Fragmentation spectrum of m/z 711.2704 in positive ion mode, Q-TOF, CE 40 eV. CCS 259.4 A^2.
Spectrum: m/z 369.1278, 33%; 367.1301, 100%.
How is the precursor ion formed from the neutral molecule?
[2M+Na]+
Molecular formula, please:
C18H21ClN4O
Molecular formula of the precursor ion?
C36H42Cl2N8NaO2+
